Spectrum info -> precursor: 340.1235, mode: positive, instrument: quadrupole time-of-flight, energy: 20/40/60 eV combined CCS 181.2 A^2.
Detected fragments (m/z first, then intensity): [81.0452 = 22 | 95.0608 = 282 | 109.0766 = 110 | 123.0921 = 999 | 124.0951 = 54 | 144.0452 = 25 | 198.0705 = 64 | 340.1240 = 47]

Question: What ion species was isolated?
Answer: [M+H]+
Question: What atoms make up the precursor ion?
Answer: C17H18N5OS+
Question: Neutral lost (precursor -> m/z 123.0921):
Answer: C10H7N3OS
Question: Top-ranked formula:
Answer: C17H17N5OS
Question: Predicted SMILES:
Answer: CCn1nccc1CCSc1nnc(-c2c[nH]c3ccccc23)o1
